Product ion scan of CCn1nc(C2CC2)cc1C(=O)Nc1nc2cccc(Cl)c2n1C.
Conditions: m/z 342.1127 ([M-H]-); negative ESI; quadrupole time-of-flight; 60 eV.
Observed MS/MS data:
107.0618|100 142.0404|2 165.0092|12 176.0025|6 178.0167|4 180.0334|8 191.9966|6
CCS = 188.2
